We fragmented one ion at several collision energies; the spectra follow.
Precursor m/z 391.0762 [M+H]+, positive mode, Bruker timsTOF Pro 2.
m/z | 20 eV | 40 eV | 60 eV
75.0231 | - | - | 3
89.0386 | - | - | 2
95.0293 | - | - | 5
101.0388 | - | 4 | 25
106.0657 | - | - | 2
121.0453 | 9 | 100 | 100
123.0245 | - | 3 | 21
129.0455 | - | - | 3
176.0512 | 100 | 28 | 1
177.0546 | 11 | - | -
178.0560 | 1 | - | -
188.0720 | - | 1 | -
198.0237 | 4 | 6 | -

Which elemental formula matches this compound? C18H15FN2O5S
Elucidated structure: O=S(N)(=O)c1ccc(C)c(C(=O)OCc2ncc(-c3ccc(F)cc3)o2)c1
Which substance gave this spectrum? [5-(4-fluorophenyl)-1,3-oxazol-2-yl]methyl 2-methyl-5-sulfamoylbenzoate
